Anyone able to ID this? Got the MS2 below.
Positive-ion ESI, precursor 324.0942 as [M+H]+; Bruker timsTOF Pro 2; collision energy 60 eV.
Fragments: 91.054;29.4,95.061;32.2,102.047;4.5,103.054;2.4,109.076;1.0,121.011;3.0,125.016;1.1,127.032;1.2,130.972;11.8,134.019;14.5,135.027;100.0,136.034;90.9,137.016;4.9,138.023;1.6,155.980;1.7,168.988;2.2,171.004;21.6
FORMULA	C15H18ClN3OS
SMILES	Cn1cc(CCC(=O)NC2CCCc3sc(Cl)cc32)cn1
